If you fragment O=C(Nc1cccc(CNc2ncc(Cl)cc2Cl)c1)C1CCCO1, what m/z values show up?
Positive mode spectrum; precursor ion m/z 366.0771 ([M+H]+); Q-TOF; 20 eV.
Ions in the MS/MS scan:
No.,mz,Relative,assignment
1,108.082,2,C7H10N+
2,148.077,3,C9H10NO+
3,176.108,61,C11H14NO+
4,204.103,100,C12H14NO2+
5,366.078,30,C17H18Cl2N3O2+
Collision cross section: 183.2
